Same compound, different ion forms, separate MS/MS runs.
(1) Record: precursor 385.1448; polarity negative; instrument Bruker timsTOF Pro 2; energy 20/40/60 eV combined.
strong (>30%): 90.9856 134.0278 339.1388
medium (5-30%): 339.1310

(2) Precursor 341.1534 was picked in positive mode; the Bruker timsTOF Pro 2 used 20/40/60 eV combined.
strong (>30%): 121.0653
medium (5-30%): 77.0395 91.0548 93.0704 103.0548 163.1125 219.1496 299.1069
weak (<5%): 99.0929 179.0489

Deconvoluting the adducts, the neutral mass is 340.1466 from 385.1448 as [M+HCOO]-, 340.1461 from 341.1534 as [M+H]+.
Q: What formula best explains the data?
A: C16H24N2O4S
Q: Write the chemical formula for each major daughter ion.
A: from the [M+HCOO]- precursor, 339.1388 C16H23N2O4S-, 134.0278 C4H8NO2S-, 90.9856 C2H3O2S-
Q: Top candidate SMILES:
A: CC(C)Oc1ccc(CCNC(=O)C2CCN(C)S2(=O)=O)cc1
